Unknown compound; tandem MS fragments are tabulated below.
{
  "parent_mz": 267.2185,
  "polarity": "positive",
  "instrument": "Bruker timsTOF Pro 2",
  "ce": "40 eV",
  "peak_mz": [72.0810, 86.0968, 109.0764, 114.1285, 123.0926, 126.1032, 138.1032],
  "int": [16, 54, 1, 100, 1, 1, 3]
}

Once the [M+H]+ adduct is accounted for, M = 267.2185 - 1.0073 = 266.2112 Da.
Considering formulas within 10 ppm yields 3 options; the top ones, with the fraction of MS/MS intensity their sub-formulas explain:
C14H26N4O +2.1 ppm, 100%
C11H27FN4O2 -2.2 ppm, 99%
C7H23FN10 +7.9 ppm, 96%
Formula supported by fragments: C14H26N4O, +2.1 ppm, RDBE 4.
Can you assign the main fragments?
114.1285 C7H16N+, loss of C7H11N3O
86.0968 C5H12N+, loss of C9H15N3O
72.0810 C4H10N+, loss of C10H17N3O
Matched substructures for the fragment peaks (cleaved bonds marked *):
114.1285 *CN(CCC)CCC
It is 2-(dipropylamino)-N-(1,3,5-trimethyl-1H-pyrazol-4-yl)acetamide, C14H26N4O; SMILES string CCCN(CCC)CC(=O)Nc1c(C)nn(C)c1C.
